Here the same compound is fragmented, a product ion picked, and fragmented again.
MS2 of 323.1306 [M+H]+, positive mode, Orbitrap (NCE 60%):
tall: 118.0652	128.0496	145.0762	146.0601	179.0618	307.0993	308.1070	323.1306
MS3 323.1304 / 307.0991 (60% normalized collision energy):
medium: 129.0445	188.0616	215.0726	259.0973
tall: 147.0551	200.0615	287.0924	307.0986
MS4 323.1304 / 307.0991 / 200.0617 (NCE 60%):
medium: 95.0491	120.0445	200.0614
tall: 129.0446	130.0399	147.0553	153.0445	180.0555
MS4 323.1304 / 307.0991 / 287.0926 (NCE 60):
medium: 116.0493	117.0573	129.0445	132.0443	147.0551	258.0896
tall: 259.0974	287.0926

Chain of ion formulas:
C18H16FN4O+, minus CH4 gives C17H12FN4O+, minus C6H5NO gives C11H7FN3+
C18H16FN4O+, minus CH4 gives C17H12FN4O+, minus FH gives C17H11N4O+
{"formula": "C18H15FN4O", "smiles": "c1ccc2c(c1)N(c1ncc(F)c(Nc3ccc(O)cc3)n1)CC2"}
